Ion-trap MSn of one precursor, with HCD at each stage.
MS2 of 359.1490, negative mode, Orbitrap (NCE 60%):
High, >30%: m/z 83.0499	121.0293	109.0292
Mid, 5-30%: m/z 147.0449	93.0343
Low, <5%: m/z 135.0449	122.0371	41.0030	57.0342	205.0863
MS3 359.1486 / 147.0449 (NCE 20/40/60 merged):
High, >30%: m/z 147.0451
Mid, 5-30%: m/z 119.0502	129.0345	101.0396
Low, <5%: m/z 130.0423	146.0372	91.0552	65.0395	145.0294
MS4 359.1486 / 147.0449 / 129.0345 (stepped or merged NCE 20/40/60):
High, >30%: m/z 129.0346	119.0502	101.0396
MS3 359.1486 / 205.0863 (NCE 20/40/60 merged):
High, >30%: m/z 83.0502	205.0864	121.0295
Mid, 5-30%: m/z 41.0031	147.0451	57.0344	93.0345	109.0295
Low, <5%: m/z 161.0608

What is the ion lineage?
C20H23O6-, minus C11H16O4 gives C9H7O2-, minus H2O gives C9H5O-
C20H23O6-, minus C8H10O3 gives C12H13O3-
Adduct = [M-H]-
Formula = C20H24O6
Smiles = COC(CCC(=O)CCc1ccc(O)c(O)c1)Cc1ccc(O)c(O)c1
